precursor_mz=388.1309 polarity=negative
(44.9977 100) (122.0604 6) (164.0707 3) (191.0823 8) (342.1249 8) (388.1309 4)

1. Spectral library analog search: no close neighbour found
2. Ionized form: [M+HCOO]-
3. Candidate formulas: C10H19F6N3O3 (-1.1 ppm), C18H18FN3O3 (-1.5 ppm), C13H18F5N3O2 (+2.3 ppm), C11H15F2N9O2 (+3.0 ppm); 32 CHNOPSFCl formulas within 5 ppm
4. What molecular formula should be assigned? C18H18FN3O3
5. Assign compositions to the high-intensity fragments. 342.1249 C18H17FN3O3-; 191.0823 C10H11N2O2-; 122.0604 C7H8NO-
6. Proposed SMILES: Cc1noc(C)c1-c1ccc(CNC(=O)NCc2ccc(F)cc2)o1
7. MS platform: Orbitrap ID-X
8. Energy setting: stepped or merged NCE 15/20/60
